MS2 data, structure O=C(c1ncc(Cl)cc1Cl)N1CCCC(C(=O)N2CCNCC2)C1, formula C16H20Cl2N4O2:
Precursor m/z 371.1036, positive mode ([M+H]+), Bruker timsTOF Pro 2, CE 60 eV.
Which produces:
    87.0924:6%
    109.9799:16%
    145.9563:100%
    163.9670:5%
    173.9516:14%
Collision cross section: 181.2
